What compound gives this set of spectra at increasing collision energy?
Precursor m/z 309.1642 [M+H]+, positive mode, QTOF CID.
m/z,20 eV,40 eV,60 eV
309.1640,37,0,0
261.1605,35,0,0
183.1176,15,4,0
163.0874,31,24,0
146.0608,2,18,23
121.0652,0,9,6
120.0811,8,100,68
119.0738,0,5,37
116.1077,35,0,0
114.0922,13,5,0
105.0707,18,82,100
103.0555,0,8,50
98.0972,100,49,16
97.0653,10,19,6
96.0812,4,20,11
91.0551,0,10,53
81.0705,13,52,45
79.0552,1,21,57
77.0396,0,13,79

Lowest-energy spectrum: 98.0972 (C6H12N+) on top. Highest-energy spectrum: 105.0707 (C8H9+) on top.
{"fragments": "261.1605 C15H21N2O2+; 163.0874 C9H11N2O+; 146.0608 C9H8NO+; 120.0811 C8H10N+; 119.0738 C8H9N+; 116.1077 C6H14NO+; 114.0922 C6H12NO+; 105.0707 C8H9+", "formula": "C16H24N2O2S", "smiles": "c1(CNC(=O)NC2CCC(O)CC2)cccc(CSC)c1"}
